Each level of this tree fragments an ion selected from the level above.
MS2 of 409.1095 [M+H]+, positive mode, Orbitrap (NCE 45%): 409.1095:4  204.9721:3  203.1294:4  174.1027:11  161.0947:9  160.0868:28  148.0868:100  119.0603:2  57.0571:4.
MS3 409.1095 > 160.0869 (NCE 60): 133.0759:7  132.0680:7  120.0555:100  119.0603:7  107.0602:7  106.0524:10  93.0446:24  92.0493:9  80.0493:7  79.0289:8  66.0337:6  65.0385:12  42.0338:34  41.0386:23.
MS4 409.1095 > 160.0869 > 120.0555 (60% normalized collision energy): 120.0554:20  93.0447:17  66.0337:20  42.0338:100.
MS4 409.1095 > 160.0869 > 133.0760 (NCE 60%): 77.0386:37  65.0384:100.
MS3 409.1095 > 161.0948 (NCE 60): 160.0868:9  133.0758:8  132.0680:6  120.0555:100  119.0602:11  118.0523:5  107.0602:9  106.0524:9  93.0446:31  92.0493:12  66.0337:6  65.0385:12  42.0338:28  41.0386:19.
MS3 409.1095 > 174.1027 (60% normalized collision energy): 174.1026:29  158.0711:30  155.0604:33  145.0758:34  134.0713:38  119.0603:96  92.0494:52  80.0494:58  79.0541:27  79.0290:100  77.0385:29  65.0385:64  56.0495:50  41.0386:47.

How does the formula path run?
C18H22ClN4O3S+ -(C9H12ClNO3S)-> C9H10N3+ -(C3H4)-> C6H6N3+
C18H22ClN4O3S+ -(C9H12ClNO3S)-> C9H10N3+ -(CHN)-> C8H9N2+
C18H22ClN4O3S+ -(C9H11ClNO3S)-> C9H11N3+
C18H22ClN4O3S+ -(C8H10ClNO3S)-> C10H12N3+
1. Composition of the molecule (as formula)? C18H21ClN4O3S
2. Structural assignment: COc1ccc(S(=O)(=O)N(C)C2CN(c3ccc(C4CC4)nn3)C2)cc1Cl
